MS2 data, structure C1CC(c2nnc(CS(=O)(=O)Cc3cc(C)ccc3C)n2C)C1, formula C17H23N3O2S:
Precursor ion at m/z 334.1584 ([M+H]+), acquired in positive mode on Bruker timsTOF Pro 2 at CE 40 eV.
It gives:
MAJOR, over 30%: 122.0723 [C6H8N3+]; 136.0877 [C7H10N3+]; 150.1034 [C8H12N3+]; 151.1109
MODERATE, 5 to 30%: 119.0861 [C9H11+]; 123.0795; 124.0876 [C6H10N3+]; 242.1663
CCS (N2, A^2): 181.1
